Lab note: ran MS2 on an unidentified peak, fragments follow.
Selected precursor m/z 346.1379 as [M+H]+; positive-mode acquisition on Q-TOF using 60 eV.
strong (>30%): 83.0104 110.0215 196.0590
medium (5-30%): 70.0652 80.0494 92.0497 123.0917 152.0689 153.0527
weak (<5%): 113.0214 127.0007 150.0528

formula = C15H18F3N3O3
smiles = CN(Cc1ccccn1)C(=O)C1CCCN1C(=O)OCC(F)(F)F
